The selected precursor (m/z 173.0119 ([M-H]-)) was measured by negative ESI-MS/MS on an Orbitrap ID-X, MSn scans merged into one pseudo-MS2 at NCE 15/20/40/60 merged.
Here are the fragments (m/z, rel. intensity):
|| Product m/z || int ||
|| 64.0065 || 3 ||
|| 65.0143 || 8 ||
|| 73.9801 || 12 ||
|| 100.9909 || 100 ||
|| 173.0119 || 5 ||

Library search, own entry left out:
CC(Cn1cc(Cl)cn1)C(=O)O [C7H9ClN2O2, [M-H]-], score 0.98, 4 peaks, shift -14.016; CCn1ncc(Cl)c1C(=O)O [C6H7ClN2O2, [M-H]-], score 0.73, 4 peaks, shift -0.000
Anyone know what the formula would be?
C6H7ClN2O2
For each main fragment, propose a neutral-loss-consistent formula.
100.9909 C3H2ClN2-; 65.0143 C3HN2-; 64.0065 C3N2-
Propose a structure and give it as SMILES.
O=C(O)CCn1cc(Cl)cn1
